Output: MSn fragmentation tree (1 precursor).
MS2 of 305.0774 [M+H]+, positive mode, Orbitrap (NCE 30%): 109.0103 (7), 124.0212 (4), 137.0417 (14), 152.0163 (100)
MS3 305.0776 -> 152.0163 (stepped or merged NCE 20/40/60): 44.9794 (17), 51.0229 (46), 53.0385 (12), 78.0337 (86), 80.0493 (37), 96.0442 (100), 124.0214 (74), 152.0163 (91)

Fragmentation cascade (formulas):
C15H17N2OS2+ -(C8H11NS)-> C7H6NOS+
1. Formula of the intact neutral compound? C15H16N2OS2
2. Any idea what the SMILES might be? CSc1ncccc1C(=O)NCC1(c2ccsc2)CC1
